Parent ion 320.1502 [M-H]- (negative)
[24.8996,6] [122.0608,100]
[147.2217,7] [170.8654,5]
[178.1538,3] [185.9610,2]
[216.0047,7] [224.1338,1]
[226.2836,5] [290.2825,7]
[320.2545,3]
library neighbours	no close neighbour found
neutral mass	321.1576
formula	C17H23NO5
groups	carboxylic acid, amide, methoxy, benzene ring
smiles	COc1cc(NC(=O)COC2CCCC(C)C2)ccc1C(=O)O
instrument	Bruker timsTOF Pro 2
collision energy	60 eV
ccs	203.9
